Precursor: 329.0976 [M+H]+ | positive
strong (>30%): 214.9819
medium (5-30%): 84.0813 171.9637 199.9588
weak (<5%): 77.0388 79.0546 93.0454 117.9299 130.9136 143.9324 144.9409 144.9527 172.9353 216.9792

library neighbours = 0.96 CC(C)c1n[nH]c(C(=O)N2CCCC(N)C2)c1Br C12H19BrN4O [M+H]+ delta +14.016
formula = C13H21BrN4O
fragments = 214.9819 C7H8BrN2O+, 199.9588 C6H5BrN2O+, 171.9637 C5H5BrN2+
rdbe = 5
smiles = CNC1CCCN(C(=O)c2[nH]nc(C(C)C)c2Br)C1
instrument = Bruker timsTOF Pro 2
collision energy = 60 eV
ccs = 170.0
